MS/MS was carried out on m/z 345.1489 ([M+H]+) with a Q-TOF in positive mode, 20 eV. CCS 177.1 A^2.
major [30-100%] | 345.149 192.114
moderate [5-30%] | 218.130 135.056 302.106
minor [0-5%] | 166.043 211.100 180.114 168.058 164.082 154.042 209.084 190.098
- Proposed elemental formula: C18H21ClN4O
- Assigned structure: O=C(c1n[nH]c2c1CCC2)N1CCCN(c2ccccc2Cl)CC1
